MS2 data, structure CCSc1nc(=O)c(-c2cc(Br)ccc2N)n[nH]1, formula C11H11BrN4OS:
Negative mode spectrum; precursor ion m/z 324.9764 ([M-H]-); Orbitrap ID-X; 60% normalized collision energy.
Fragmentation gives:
LARGE (over 30%): 78.9181	57.9750. MEDIUM (5 to 30%): 278.9325	219.9499	41.9979. SMALL (up to 5%): 249.9187	194.9548	41.0139.
